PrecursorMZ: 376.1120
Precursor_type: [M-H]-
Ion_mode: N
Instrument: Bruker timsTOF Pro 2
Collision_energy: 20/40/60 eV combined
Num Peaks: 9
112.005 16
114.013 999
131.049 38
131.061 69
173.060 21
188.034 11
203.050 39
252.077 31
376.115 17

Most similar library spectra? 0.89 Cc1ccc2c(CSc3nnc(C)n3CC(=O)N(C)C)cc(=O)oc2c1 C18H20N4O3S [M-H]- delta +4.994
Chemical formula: C21H19N3O2S
Fragment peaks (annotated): 131.049 C9H7O-; 114.013 C3H4N3S-
How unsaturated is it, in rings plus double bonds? 14
What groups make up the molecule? thioether, benzene ring
Structure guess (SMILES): Cc1ccc2c(CSc3nnc(C)n3Cc3ccccc3)cc(=O)oc2c1
Name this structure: 4-{[(4-benzyl-5-methyl-4H-1,2,4-triazol-3-yl)sulfanyl]methyl}-7-methyl-2H-chromen-2-one
